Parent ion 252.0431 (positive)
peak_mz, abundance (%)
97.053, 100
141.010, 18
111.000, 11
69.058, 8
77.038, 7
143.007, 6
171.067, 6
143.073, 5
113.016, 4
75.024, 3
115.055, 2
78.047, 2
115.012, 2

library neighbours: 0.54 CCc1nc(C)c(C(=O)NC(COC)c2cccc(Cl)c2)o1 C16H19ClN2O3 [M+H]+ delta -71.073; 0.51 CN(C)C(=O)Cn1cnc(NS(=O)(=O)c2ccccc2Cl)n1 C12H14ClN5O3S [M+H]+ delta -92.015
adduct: [M+H-H2O]+
neutral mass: 269.0455
formula: C12H12ClNO4
fragments: 141.010 C7H6ClO+; 111.000 C6H4Cl+; 97.053 C5H7NO+; 77.038 C6H5+; 69.058 C4H7N+
diagnostic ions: 77.038 = phenyl
smiles: C1CC1(NC(=O)COc1ccccc1Cl)C(=O)O
instrument: Bruker timsTOF Pro 2
collision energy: 40 eV
ccs: 150.9
